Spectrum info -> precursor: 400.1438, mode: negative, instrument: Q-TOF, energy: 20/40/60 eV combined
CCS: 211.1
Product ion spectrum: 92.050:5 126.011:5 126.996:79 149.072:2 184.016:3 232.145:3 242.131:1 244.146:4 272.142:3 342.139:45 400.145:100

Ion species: [M-H]-. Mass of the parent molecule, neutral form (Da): 401.1506. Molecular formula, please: C21H24ClN3O3. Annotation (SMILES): O=C(CN1CCC(NC(=O)COc2ccc(Cl)cc2)CC1)Nc1ccccc1.
